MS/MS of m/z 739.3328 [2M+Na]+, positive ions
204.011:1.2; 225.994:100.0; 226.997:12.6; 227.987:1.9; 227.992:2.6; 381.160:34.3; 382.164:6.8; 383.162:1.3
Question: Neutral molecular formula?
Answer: C20H26N2O2S
Question: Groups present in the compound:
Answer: amide, pyridine, thiophene
Question: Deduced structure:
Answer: c1(-c2cccs2)ccc(C(=O)N(CC(C)C)C2CCCCC2)c(=O)[nH]1
Question: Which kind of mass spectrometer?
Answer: Bruker timsTOF Pro 2
Question: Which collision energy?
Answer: 60 eV
Question: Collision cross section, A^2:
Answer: 285.9
